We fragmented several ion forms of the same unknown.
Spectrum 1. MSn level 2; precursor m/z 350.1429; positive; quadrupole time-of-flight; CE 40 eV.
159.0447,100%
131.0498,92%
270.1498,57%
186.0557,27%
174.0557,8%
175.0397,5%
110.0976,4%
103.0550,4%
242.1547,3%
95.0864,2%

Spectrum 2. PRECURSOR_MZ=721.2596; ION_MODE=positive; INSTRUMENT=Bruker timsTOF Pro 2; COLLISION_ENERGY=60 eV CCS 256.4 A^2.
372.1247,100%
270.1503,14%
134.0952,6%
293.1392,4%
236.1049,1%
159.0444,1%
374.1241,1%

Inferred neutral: 349.1356 from 350.1429 as [M+H]+, 349.1352 from 721.2596 as [2M+Na]+
formula: C18H23NO4S
fragments: from the [M+H]+ precursor, 270.1498 C17H20NO2+, 186.0557 C11H8NO2+, 174.0557 C10H8NO2+, 159.0447 C10H7O2+, 131.0498 C9H7O+
smiles: C1CCCC(CC)N1C(=O)c1oc2ccccc2c1CS(C)(=O)=O
